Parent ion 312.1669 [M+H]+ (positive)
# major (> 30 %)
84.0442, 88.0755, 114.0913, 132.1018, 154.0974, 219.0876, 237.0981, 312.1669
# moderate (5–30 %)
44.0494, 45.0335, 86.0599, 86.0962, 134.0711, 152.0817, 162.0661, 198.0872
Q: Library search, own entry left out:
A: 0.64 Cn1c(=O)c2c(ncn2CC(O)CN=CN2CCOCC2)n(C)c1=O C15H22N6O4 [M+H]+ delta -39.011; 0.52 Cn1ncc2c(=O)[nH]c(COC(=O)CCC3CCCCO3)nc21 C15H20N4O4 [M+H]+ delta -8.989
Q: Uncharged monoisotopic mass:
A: 311.1594
Q: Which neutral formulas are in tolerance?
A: C13H21N5O4 (+0.9 ppm), C14H17N9 (-3.4 ppm), C11H26N3O5P (-4.4 ppm); 10 CHNOPSFCl formulas within 5 ppm
Q: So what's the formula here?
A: C13H21N5O4
Q: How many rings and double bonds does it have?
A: 6
Q: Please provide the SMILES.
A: CN(CCO)CC(O)Cn1cnc2c1c(=O)n(C)c(=O)n2C
Q: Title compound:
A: Xanthinol
Q: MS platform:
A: Orbitrap ID-X, MSn scans merged into one pseudo-MS2
Q: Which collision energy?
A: merged NCE 20/30/40/60
